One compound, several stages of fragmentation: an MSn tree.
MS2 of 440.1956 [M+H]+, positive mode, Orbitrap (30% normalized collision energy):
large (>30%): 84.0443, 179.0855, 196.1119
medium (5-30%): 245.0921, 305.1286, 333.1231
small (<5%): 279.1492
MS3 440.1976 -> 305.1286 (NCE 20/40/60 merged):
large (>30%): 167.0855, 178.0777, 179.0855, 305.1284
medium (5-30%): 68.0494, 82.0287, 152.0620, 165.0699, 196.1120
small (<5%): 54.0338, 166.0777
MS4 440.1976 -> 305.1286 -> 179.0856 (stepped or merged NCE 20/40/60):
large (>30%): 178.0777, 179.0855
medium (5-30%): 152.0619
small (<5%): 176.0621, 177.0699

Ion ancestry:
C27H26N3O3+ -(C8H9NO)-> C19H17N2O2+ -(C5H6N2O2)-> C14H11+
Formula: C27H25N3O3
Smiles: Cc1cccc(N2C(=O)NC(CCC(=O)N3Cc4ccccc4-c4ccccc4C3)C2=O)c1
